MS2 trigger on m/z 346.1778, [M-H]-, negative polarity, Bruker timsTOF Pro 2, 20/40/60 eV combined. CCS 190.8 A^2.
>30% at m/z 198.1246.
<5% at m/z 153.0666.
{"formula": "C18H25N3O4", "smiles": "CN(C)C(=O)N1CCC(C(=O)NCC(C(=O)O)c2ccccc2)CC1"}
